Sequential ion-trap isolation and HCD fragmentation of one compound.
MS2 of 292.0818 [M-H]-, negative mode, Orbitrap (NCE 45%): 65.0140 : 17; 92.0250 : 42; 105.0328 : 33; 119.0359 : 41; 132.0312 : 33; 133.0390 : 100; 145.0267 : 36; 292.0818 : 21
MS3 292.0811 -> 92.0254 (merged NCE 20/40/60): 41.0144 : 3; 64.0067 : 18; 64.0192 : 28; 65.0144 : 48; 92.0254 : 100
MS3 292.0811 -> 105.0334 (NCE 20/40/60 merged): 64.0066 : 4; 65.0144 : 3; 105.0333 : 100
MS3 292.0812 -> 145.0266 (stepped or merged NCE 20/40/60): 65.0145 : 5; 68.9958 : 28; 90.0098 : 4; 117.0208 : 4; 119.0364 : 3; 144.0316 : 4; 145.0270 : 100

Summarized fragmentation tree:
C13H9F3N5- -(C6H5N5)-> C7H4F3-
{"formula": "C13H10F3N5", "smiles": "FC(F)(F)c1cccc(CNc2ncnc3[nH]ncc23)c1"}
